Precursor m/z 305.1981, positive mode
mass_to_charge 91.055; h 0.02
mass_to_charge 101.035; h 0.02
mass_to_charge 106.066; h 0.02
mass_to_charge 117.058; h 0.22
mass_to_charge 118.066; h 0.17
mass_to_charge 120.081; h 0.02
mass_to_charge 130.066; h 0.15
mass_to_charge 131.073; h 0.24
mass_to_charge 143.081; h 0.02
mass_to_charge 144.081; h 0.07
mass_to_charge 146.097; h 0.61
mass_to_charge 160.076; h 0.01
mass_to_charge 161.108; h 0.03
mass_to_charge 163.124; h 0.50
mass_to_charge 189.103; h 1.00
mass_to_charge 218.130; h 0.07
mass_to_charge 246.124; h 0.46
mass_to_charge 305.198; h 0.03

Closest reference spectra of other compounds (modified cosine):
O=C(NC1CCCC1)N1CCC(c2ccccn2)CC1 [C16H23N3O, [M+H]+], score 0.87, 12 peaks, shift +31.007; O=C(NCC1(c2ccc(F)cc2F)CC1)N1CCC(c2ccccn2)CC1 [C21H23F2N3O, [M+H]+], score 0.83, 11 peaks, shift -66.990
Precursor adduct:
[M+H]+
Formula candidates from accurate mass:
C14H29N2O3P (-2.5 ppm), C16H24N4O2 (+3.0 ppm), C15H29ClN2O2 (-3.1 ppm), C11H25ClN8 (+5.8 ppm), C11H24F4N4O (+7.2 ppm); 13 CHNOPSFCl formulas within 10 ppm
Neutral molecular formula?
C16H24N4O2
Looking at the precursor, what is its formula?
C16H25N4O2+
Determine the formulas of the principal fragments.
189.103 C11H13N2O+; 163.124 C10H15N2+; 146.097 C10H12N+
For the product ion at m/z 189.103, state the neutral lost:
C5H12N2O
Calc. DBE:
7
Structure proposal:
CC(C)NC(=O)CNC(=O)N1CCC(c2ccccn2)CC1
Which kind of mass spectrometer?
Bruker timsTOF Pro 2
Energy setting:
stepped 20/40/60 eV
CCS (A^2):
169.4
